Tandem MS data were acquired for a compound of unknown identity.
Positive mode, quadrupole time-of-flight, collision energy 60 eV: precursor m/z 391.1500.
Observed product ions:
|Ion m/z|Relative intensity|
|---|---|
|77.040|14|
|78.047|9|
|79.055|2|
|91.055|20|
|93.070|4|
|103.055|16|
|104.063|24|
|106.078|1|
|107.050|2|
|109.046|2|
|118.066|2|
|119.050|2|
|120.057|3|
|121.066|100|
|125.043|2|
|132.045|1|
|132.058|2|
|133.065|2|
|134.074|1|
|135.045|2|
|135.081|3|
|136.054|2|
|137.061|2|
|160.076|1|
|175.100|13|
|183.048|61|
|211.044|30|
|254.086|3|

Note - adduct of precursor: [M+H]+
Calculate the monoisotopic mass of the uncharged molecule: 390.1413
Peak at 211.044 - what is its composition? C10H11O3S+
Proposed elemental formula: C20H23FN2O3S
How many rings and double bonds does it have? 10
Write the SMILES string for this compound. Cc1cc(S(C)(=O)=O)cc(C(=O)N2CCNCC2c2cccc(F)c2)c1C
